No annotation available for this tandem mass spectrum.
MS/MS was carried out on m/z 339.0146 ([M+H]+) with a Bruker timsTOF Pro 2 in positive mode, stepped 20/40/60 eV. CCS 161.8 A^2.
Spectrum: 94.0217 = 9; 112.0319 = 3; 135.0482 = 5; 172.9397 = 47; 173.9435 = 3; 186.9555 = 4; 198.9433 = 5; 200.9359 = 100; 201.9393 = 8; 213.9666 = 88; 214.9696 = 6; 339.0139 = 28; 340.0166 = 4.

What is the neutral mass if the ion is [M+H]+? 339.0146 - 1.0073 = 338.0073 Da.
Allowing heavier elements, C14H12BrFN2O2 fits at +2.1 ppm (RDBE 9).
Which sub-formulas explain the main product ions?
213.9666 C8H6BrFN+, loss of C6H7NO2
200.9359 C7H3BrFO+, loss of C7H10N2O
198.9433 C7H3BrFN+, loss of C7H10NO2
172.9397 C6H3BrF+, loss of C8H10N2O2
135.0482 C8H6FN+, loss of C6H7BrNO2
94.0217 C6H3F+, loss of C8H10BrN2O2
These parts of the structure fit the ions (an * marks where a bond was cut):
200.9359 *C(=O)c1cc(F)ccc1Br
172.9397 *c1cc(F)ccc1Br
94.0217 *c1ccc(F)cc1*
Taken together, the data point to c1cc(Br)c(C(=O)N(C)c2ncccc2OC)cc1F (C14H12BrFN2O2).
